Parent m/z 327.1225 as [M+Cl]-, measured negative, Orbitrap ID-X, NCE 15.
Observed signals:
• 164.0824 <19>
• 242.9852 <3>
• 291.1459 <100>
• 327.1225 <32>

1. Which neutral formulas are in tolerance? C14H28O2S2 (+0.1 ppm), C9H21ClN8O (+1.4 ppm), C14H20N4O3 (-1.5 ppm); 8 CHNOPSFCl formulas within 5 ppm
2. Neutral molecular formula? C14H20N4O3
3. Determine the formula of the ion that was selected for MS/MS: C14H20ClN4O3-
4. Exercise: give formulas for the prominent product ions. 291.1459 C14H19N4O3-, 164.0824 C8H10N3O-
5. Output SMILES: N(C(=O)Nc1ccnc(C(=O)N(C)C)c1)C1(C)CCOC1
